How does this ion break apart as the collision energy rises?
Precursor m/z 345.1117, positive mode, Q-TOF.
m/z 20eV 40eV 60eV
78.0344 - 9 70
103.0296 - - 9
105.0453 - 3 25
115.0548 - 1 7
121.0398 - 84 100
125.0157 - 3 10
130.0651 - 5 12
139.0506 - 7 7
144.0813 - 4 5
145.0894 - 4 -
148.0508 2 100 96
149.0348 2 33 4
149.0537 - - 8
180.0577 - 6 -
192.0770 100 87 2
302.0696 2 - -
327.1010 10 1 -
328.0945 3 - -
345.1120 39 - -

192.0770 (C9H10N3O2+) dominates at low energy and 121.0398 (C6H5N2O+) at high energy.
{"adduct": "[M+H]+", "fragments": "192.0770 C9H10N3O2+, 149.0348 C7H5N2O2+, 148.0508 C7H6N3O+, 130.0651 C9H8N+, 125.0157 C7H6Cl+, 121.0398 C6H5N2O+, 105.0453 C6H5N2+, 78.0344 C5H4N+", "formula": "C17H17ClN4O2", "smiles": "NC(=O)c1ccc(C(=O)N2CCNCC2c2ccccc2Cl)nc1"}
